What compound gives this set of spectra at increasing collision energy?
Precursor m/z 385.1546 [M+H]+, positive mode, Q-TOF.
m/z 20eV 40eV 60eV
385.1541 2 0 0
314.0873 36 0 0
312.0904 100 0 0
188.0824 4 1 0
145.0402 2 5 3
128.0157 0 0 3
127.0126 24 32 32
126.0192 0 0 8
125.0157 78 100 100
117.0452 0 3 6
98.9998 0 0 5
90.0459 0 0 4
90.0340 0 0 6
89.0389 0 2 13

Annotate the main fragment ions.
125.0157 C7H6Cl+; 89.0389 C7H5+
Which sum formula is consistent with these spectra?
C19H21ClN6O
In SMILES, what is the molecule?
CN(C)CCN(Cc1ccc(Cl)cc1)C(=O)c1cccc(-n2cnnn2)c1
